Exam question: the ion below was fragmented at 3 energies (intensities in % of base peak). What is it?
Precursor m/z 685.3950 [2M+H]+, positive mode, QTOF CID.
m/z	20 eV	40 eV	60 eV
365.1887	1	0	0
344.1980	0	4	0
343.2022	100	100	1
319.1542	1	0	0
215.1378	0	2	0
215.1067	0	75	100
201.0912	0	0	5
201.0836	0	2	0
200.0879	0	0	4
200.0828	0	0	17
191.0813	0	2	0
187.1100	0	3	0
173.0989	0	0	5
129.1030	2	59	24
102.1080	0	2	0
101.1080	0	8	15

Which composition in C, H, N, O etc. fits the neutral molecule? C20H26N2O3
In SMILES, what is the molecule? Cc1cc2c(cc1C)C1(CCO2)CC1C(=O)N1CCCN(C)C(=O)C1
